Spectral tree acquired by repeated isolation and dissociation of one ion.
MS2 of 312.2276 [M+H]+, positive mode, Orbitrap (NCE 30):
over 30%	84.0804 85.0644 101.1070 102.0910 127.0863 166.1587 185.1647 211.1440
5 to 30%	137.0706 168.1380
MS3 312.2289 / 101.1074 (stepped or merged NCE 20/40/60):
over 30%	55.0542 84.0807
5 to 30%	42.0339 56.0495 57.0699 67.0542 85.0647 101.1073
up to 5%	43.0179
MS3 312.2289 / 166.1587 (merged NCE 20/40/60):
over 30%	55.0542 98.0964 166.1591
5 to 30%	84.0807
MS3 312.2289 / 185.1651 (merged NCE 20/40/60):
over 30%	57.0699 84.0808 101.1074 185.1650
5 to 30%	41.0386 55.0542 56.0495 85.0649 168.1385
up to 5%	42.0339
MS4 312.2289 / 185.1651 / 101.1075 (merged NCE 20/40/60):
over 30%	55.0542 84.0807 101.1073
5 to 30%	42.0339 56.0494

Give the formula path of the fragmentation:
C16H30N3O3+, minus C11H17NO3 gives C5H13N2+
C16H30N3O3+, minus C6H9NO2 gives C10H21N2O+, minus C5H8O gives C5H13N2+
1. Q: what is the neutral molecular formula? C16H29N3O3
2. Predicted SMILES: CC(C)CC(=O)N1CCC(NC(=O)NC2CCOCC2)CC1
